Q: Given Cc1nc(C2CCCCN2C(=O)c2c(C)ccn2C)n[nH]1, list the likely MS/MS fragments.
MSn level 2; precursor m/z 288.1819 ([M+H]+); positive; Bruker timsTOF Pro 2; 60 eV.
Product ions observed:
# Ion m/z | height | annotation
77.039 | 14 | C6H5+
78.034 | 6 | C5H4N+
92.050 | 5 | C6H6N+
93.058 | 16 | C6H7N+
94.066 | 31 | C6H8N+
96.056 | 3 | C4H6N3+
97.064 | 2 | C6H9O+
110.072 | 4 | C5H8N3+
122.062 | 100 | C7H8NO+
134.072 | 4 | C7H8N3+
136.087 | 3 | C7H10N3+
148.088 | 2 | C8H10N3+
150.104 | 3 | C8H12N3+
